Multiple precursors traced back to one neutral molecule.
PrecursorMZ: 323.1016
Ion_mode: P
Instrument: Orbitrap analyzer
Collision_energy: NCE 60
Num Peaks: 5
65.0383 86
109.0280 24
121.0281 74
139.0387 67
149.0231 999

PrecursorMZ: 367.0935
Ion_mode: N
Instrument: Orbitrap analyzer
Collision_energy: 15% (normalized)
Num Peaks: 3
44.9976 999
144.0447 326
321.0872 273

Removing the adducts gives 322.0943 from 323.1016 as [M+H]+; 322.0953 from 367.0935 as [M+HCOO]-.
1. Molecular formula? C18H14N2O4
2. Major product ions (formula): from the [M+HCOO]- precursor, 321.0872 C18H13N2O4-; 44.9976 CHO2-
3. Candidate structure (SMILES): O=C(NCc1cc(-c2ccccc2)on1)c1ccc2c(c1)OCO2
